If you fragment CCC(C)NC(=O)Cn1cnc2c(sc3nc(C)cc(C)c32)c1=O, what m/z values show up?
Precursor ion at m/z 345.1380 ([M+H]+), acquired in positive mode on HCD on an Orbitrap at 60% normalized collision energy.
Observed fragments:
| m/z | rel. int. | ion |
|---|---|---|
| 118.0656 | 43 |  |
| 189.0492 | 30 |  |
| 216.0604 | 193 |  |
| 217.0441 | 32 |  |
| 232.0554 | 999 | C11H10N3OS+ |
| 244.0553 | 145 | C12H10N3OS+ |
| 245.0632 | 48 |  |
| 272.0506 | 103 | C13H10N3O2S+ |
| 289.0776 | 66 | C13H13N4O2S+ |
| 345.1410 | 48 | C17H21N4O2S+ |
